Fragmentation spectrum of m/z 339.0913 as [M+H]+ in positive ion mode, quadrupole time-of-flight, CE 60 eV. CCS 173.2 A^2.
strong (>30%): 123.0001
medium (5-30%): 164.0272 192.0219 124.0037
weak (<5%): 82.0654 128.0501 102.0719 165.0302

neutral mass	338.0833
formula	C16H16ClFN2O3
rdbe	9
groups	carboxylic acid; amide; benzene ring; indole; pyrrolidine; aryl chloride
smiles	Cn1c(C(=O)N2CCC(CF)(C(=O)O)C2)c(Cl)c2ccccc21
